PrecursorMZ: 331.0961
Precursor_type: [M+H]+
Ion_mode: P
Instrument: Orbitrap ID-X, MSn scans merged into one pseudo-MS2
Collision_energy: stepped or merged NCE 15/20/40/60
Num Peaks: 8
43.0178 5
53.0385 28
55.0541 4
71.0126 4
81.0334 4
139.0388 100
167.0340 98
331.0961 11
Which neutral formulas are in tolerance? C12H24FO3PS2 (-0.1 ppm), C13H18N2O6S (+0.8 ppm), C13H19Cl2F3N2 (+3.3 ppm), C11H16Cl2N8 (+4.0 ppm), C11H23O7PS (-4.2 ppm); 44 CHNOPSFCl formulas within 5 ppm
Top-ranked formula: C13H18N2O6S
Suggested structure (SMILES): S(C)(=O)(=O)N1CCN(C(=O)COc2coc(C)cc2=O)CC1
